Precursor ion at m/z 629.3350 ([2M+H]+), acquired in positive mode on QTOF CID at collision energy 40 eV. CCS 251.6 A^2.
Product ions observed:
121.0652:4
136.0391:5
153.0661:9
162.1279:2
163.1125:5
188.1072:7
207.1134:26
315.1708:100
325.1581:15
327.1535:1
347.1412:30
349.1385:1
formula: C18H22N2O3
rdbe: 9
smiles: c1(=O)cc(C(=O)NCC(C)(C)c2ccccc2OC)ccn1C
